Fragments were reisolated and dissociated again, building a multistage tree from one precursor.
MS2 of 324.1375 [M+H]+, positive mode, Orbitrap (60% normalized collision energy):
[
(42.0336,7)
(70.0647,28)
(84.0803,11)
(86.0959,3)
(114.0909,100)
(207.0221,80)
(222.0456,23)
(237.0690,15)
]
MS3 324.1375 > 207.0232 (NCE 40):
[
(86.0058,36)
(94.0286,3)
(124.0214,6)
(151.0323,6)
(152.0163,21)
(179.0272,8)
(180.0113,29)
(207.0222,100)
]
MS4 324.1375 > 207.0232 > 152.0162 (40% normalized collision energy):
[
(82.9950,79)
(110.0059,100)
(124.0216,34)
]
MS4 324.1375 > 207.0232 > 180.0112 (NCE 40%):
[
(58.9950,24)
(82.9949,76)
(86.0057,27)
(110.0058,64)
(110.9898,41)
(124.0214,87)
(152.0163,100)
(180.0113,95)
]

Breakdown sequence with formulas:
C15H22N3O3S+ -(C6H15NO)-> C9H7N2O2S+ -(C2HNO)-> C7H6NOS+
C15H22N3O3S+ -(C6H15NO)-> C9H7N2O2S+ -(CHN)-> C8H6NO2S+
{"formula": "C15H21N3O3S", "smiles": "COc1ccc(OC)c2sc(NCCN3CCOCC3)nc12"}
